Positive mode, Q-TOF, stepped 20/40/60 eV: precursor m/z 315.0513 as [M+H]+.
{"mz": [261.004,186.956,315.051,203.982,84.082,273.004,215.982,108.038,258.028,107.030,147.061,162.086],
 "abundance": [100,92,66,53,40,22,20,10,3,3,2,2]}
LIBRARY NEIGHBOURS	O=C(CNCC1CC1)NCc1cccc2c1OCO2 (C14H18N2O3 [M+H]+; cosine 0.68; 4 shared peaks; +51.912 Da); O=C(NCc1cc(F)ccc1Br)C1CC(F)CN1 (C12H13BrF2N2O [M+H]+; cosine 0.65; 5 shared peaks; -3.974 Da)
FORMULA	C13H16BrFN2O
SMILES	O=C(CNCC1CC1)NCc1cc(F)cc(Br)c1
